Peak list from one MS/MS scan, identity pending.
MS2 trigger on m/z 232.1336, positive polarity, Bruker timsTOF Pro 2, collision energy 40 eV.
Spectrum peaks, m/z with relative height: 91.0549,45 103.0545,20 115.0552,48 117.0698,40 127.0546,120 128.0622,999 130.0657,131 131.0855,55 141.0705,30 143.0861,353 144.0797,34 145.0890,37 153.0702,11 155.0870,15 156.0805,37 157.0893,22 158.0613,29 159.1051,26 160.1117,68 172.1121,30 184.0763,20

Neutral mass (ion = [M+H-CH3OH]+): 232.1336 + 31.0189 = 263.1525 Da.
There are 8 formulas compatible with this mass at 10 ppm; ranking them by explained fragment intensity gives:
C8H18FN7O2 +7.4 ppm, 100%
C15H21NO3 +1.5 ppm, 99%
C9H22N5O2P +5.4 ppm, 98%
C12H22FNO4 -2.8 ppm, 6%
C8H21N7OS -1.1 ppm, 4%
Tie-break: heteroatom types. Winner C15H21NO3 (+1.5 ppm, RDBE 6); runner-up C8H18FN7O2 needs more element kinds.
Product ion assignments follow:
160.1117 C11H14N+, loss of C3H4O2
143.0861 C11H11+, loss of C3H7NO2
131.0855 C10H11+, loss of C4H7NO2
130.0657 C9H8N+, loss of C5H10O2
128.0622 C10H8+, loss of C4H10NO2
127.0546 C10H7+, loss of C4H11NO2
117.0698 C9H9+, loss of C5H9NO2
115.0552 C9H7+, loss of C5H11NO2
91.0549 C7H7+, loss of C7H11NO2; benzyl/tropylium
Fragments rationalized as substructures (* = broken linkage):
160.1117 *NC1c2ccccc2CCC1C
143.0861 *C1c2ccccc2CCC1C
128.0622 *C1CCc2ccccc2C1*
127.0546 *C1CCc2ccccc2C1*
These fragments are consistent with 2,2-dimethoxy-N-(2-methyl-1,2,3,4-tetrahydronaphthalen-1-yl)acetamide, C15H21NO3 (C(OC)(OC)C(=O)NC1c2ccccc2CCC1C).
